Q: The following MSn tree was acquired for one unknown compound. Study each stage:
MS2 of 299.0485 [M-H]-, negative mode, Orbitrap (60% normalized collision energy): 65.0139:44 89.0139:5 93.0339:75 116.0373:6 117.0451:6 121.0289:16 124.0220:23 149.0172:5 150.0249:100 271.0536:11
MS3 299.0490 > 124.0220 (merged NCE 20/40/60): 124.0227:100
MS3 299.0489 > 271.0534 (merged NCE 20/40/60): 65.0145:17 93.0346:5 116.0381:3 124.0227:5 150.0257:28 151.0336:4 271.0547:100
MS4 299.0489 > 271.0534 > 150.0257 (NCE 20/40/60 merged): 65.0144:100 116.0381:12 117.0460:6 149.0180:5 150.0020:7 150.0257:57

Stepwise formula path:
C15H11N2O3S- -(C9H5NO3)-> C6H6NS-
C15H11N2O3S- -(CO)-> C14H11N2O2S- -(C7H5O2)-> C7H6N2S-
Formula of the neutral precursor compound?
C15H12N2O3S
SMILES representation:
Cc1sc(NC(=O)c2ccc3c(c2)OCO3)c(C#N)c1C
